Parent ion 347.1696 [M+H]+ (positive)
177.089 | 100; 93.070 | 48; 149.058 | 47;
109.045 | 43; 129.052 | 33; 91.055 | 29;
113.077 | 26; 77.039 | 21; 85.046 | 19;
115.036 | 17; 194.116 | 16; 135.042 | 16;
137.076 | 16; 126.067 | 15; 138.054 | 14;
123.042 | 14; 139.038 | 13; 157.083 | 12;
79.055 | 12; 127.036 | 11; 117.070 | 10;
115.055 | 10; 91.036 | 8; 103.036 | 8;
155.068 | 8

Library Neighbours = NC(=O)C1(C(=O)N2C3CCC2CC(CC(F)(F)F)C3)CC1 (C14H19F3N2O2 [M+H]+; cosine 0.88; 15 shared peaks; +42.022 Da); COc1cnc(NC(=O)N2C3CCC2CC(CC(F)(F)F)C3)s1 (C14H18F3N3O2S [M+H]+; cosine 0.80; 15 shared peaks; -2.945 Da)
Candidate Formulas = C15H21F3N4O2 (+1.9 ppm), C20H24ClFN2 (+3.2 ppm), C15H29F3OS2 (+3.3 ppm), C18H20F2N4O (+5.2 ppm); 59 CHNOPSFCl formulas within 10 ppm
Formula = C15H21F3N4O2
Smiles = COc1nn(C)cc1NC(=O)N1C2CCC1CC(CC(F)(F)F)C2
Instrument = Bruker timsTOF Pro 2
Collision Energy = 60 eV
Ccs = 178.8
